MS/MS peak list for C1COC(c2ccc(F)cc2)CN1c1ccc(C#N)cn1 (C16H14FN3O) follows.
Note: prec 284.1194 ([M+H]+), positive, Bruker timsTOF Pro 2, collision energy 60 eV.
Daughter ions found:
**tall** 103.0297
**medium** 76.0189 109.0456 [C7H6F+] 101.0393 144.0562 [C8H6N3+] 120.0566 146.0533 [C10H7F+] 92.0376 75.0236 121.0444 [C8H6F+] 136.0563 [C8H7FN+]
CCS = 170.5
